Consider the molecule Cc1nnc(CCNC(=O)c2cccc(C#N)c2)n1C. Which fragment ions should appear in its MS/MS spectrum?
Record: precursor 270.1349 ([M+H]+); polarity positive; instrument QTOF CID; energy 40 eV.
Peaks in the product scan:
102.0347/5 [C7H4N+] 124.0876/100 [C6H10N3+] 130.0310/11
CCS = 170.3
